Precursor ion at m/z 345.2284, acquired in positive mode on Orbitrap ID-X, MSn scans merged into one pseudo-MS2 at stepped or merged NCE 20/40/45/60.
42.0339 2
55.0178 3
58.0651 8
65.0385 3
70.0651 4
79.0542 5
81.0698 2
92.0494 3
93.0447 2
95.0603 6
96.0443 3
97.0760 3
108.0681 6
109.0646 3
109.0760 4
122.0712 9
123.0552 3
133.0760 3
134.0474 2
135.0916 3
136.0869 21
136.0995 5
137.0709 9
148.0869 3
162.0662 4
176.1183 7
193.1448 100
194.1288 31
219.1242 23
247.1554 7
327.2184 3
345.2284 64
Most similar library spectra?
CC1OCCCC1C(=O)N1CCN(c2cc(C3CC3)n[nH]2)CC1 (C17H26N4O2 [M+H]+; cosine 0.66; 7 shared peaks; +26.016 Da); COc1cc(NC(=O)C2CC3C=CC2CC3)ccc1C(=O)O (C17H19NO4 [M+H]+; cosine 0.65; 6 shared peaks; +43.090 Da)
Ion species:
[M+H]+
Neutral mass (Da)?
344.2212
What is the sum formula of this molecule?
C19H28N4O2
Fragment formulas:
247.1554 C13H19N4O+; 219.1242 C11H15N4O+; 193.1448 C10H17N4+; 176.1183 C10H14N3+; 136.0869 C7H10N3+; 122.0712 C6H8N3+; 95.0603 C5H7N2+; 58.0651 C3H8N+
Substructure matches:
amide, tertiary amine, pyridine, piperazine
What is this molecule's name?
rac-(1R,2S)-N-[4-(4-methylpiperazin-1-yl)pyridin-2-yl]-2-(oxan-4-yl)cyclopropane-1-carboxamide
What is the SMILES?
C1CN(c2ccnc(NC(=O)C3CC3C3CCOCC3)c2)CCN1C
